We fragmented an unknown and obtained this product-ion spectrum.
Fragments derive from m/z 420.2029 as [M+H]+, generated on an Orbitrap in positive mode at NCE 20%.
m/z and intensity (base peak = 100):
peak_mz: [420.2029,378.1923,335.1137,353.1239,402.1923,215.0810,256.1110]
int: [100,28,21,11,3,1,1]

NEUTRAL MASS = 419.1957
NEUTRAL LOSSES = H2O (water) to 402.1923; C2H2O (ketene) to 378.1923; C5H11N (piperidine) to 335.1137
FORMULA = C23H25N5O3
SMILES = CC(=O)Nc1ccc(NC(=O)Cn2nc(C(=O)N3CCCCC3)c3ccccc32)cc1
NAME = N-(4-ACETAMIDOPHENYL)-2-[3-(PIPERIDINE-1-CARBONYL)-1H-INDAZOL-1-YL]ACETAMIDE
